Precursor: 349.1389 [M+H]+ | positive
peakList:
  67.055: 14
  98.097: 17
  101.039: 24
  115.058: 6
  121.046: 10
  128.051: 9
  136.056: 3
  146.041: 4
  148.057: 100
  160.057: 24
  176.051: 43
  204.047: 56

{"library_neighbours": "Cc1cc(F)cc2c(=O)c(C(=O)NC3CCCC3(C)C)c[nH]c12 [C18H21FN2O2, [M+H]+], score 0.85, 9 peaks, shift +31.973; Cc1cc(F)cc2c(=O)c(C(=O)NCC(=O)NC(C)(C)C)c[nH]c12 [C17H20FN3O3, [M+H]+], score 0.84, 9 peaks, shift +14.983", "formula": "C18H21FN2O2S", "fragments": "204.047 C11H7FNO2+; 176.051 C10H7FNO+; 160.057 C10H7FN+; 148.057 C9H7FN+; 146.041 C9H5FN+; 115.058 C6H11S+; 98.097 C6H12N+; 67.055 C5H7+", "smiles": "CSC1CCCC1N(C)C(=O)c1c[nH]c2c(C)cc(F)cc2c1=O", "name": "6-fluoro-N,8-dimethyl-N-[2-(methylsulfanyl)cyclopentyl]-4-oxo-1,4-dihydroquinoline-3-carboxamide", "instrument": "Bruker timsTOF Pro 2", "collision_energy": "60 eV", "ccs": "180.5"}
